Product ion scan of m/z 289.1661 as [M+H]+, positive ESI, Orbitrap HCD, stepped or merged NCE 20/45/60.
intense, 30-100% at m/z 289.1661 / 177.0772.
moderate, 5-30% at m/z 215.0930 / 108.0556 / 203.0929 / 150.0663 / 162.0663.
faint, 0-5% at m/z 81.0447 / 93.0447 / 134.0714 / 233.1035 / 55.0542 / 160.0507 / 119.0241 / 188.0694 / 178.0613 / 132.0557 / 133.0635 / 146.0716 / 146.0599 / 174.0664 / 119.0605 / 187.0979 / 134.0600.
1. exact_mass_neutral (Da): 288.1586
2. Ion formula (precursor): C15H21N4O2+
3. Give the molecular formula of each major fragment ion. 215.0930 C11H11N4O+, 203.0929 C10H11N4O+, 177.0772 C8H9N4O+, 162.0663 C8H8N3O+, 134.0714 C7H8N3+
4. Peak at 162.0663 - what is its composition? C8H8N3O+
5. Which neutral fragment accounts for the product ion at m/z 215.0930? C4H10O
6. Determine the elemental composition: C15H20N4O2
7. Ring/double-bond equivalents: 8
8. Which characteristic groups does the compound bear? amide; pyridine
9. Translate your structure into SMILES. Cc1nnc2ccc(C(=O)NC3CCOC(C)(C)C3)cn12
